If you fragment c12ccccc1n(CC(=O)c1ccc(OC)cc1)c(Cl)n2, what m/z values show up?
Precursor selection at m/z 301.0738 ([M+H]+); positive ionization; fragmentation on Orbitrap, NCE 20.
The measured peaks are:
121.0645 = 14 (C8H9O+); 149.0594 = 4 (C9H9O2+); 265.0969 = 6 (C16H13N2O2+); 301.0737 = 100 (C16H14ClN2O2+)
